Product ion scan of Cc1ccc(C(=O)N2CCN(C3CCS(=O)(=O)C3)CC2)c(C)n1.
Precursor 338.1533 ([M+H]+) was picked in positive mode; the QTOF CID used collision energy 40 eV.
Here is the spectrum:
BIG PEAKS, above 30% of base peak at m/z 136.076 [C8H10NO+] 134.061 [C8H8NO+].
MID-SIZE PEAKS, 5-30% at m/z 338.154 [C16H24N3O3S+] 281.096 [C13H17N2O3S+] 246.161 [C14H20N3O+] 189.103 [C11H13N2O+] 177.103 [C10H13N2O+] 106.066 [C7H8N+].
CCS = 181.1
